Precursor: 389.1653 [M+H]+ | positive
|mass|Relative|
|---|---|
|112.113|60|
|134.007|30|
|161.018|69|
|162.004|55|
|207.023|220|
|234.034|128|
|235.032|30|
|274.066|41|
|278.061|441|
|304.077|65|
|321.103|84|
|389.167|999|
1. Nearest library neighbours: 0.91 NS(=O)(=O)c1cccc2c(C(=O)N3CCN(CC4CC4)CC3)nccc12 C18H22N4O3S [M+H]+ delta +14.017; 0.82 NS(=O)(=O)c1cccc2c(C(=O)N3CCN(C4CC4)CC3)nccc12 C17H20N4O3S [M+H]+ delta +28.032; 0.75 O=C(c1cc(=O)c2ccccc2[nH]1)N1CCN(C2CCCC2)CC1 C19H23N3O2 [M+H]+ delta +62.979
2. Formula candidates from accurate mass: C19H24N4O3S (+2.9 ppm), C13H26F2N4O5S (-3.0 ppm), C18H26ClFN2O4 (+3.9 ppm); 111 CHNOPSFCl formulas within 10 ppm
3. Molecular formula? C19H24N4O3S
4. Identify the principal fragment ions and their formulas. 321.103 C14H17N4O3S+, 278.061 C12H12N3O3S+, 274.066 C13H12N3O2S+, 161.018 C8H5N2S+, 112.113 C7H14N+
5. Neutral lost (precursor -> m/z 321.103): C5H8
6. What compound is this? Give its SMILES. NS(=O)(=O)c1cccc2c(C(=O)N3CCN(C4CCCC4)CC3)nccc12
7. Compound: 1-(4-cyclopentylpiperazine-1-carbonyl)isoquinoline-5-sulfonamide
8. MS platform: Bruker timsTOF Pro 2
9. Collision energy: stepped 20/40/60 eV
10. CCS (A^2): 193.5
